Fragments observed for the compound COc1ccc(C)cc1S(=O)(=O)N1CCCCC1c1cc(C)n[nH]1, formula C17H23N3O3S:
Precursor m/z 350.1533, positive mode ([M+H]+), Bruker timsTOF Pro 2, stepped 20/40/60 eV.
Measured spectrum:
Dominant (30-100%): 91.0549; 149.1080; 350.1543 | Intermediate (5-30%): 77.0394; 93.0706; 95.0612; 109.0704; 121.0743; 185.0273 | Minor (0-5%): 133.0768; 135.0921; 137.0602
